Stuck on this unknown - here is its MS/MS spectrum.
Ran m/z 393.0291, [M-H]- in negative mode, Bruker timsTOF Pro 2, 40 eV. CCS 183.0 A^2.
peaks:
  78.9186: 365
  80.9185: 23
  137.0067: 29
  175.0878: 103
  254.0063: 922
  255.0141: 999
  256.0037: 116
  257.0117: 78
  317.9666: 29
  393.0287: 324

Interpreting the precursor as [M-H]- gives M = 393.0291 + 1.0073, i.e. 394.0364 Da.
The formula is C14H20BrFN2O3S (+0.4 ppm, RDBE 5).
Going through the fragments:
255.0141 C10H12BrN2O-, loss of C4H7FO2S
175.0878 C10H11N2O-, loss of C4H8BrFO2S
78.9186 Br-, loss of C14H19FN2O3S; bromide
Structure: O=S(=O)(CCCCF)Nc1cc(N2CCOCC2)ccc1Br (C14H20BrFN2O3S).
